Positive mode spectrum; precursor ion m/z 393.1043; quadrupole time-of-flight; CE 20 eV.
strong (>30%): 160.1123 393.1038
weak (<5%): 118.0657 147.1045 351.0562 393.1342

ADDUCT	[M+H]+
CANDIDATE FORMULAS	C19H21ClN2O3S (+2.3 ppm), C16H20Cl2F2N4O (-3.1 ppm), C14H21FN4O4S2 (-4.6 ppm), C24H21ClOS (-8.0 ppm); 187 CHNOPSFCl formulas within 10 ppm
FORMULA	C19H21ClN2O3S
FRAGMENTS	160.1123 C11H14N+
GROUPS	amide, sulfone, aniline nitrogen, benzene ring, aryl chloride
SMILES	CC1CCc2ccccc2N1CC(=O)Nc1cc(S(C)(=O)=O)ccc1Cl
NAME	N-(2-chloro-5-methanesulfonylphenyl)-2-(2-methyl-1,2,3,4-tetrahydroquinolin-1-yl)acetamide
